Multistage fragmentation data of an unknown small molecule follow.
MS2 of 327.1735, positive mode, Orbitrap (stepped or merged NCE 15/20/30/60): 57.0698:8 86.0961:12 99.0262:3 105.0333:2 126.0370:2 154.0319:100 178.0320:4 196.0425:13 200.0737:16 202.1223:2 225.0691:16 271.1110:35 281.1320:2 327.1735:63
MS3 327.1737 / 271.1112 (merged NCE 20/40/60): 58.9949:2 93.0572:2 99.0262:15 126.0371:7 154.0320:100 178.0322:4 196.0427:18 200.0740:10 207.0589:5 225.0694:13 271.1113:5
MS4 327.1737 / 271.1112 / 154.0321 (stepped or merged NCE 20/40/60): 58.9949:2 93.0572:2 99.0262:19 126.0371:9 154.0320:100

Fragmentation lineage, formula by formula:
C16H27N2O3S+, minus C4H8 gives C12H19N2O3S+, minus C5H11NO2 gives C7H8NOS+
ADDUCT: [M+H]+
FORMULA: C16H26N2O3S
SMILES: CCOC(=O)c1cc(CC)sc1NC(=O)CCNC(C)(C)C
